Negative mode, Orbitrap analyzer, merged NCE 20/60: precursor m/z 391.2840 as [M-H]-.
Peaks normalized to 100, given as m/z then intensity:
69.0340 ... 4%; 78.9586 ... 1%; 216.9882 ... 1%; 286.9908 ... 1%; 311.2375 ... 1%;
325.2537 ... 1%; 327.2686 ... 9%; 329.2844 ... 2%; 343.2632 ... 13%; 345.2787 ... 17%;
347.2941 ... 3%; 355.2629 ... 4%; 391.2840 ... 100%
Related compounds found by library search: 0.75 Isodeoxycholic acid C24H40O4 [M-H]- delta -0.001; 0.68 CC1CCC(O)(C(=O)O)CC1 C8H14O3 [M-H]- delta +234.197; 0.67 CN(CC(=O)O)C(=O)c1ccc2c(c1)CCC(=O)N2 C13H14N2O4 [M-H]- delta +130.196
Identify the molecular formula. C24H40O4
Write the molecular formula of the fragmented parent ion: C24H39O4-
Note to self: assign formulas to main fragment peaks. 345.2787 C23H37O2-, 343.2632 C23H35O2-, 327.2686 C23H35O-
Can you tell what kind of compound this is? Steroids and steroid derivatives / Bile acids, alcohols and derivatives
Pathway, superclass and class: Terpenoids > Steroids
Name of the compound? Deoxycholic acid
Molecular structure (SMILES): CC(CCC(=O)O)C1CCC2C3CCC4CC(O)CCC4(C)C3CC(O)C12C
Which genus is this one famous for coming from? Homo
